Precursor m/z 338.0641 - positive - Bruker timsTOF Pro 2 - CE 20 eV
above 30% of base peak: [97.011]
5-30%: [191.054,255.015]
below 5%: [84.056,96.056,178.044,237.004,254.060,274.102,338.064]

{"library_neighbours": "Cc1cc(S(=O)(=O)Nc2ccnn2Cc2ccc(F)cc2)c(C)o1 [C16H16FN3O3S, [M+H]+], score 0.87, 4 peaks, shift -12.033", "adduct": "[M+H]+", "neutral_mass": "337.0555", "candidate_formulas": "C10H16Cl2F3N3O2 (-1.0 ppm), C14H15N3O3S2 (+4.0 ppm), C13H10F2N5O2P (+8.3 ppm), C11H8F5N5O2 (-8.9 ppm); 97 CHNOPSFCl formulas within 10 ppm", "formula": "C14H15N3O3S2", "smiles": "Cc1cc(S(=O)(=O)Nc2ccnn2Cc2ccsc2)c(C)o1", "name": "2,5-dimethyl-N-{1-[(thiophen-3-yl)methyl]-1H-pyrazol-5-yl}furan-3-sulfonamide"}
